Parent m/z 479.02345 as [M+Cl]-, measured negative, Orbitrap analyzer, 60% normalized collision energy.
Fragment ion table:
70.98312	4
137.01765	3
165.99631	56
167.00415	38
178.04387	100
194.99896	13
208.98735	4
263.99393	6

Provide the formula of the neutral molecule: C17H15F3N4O3S2. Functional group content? amide; sulfone; benzene ring; thiophene; trifluoromethyl. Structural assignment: FC(F)(F)S(=O)(=O)c1ccc(CNC(=O)c2sc3nnc(C)c(C)c3c2N)cc1.
